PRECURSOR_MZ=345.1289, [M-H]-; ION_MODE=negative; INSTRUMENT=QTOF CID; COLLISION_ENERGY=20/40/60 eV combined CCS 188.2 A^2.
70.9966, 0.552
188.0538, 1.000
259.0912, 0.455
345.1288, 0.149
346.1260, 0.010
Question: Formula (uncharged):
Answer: C18H22N2O3S
Question: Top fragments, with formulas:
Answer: 259.0912 C14H15N2OS-; 188.0538 C11H10NS-
Question: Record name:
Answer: 3-[1-(2-benzyl-4-methyl-1,3-thiazol-5-yl)-N-ethylformamido]-2-methylpropanoic acid
Question: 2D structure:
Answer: CCN(CC(C)C(=O)O)C(=O)c1sc(Cc2ccccc2)nc1C
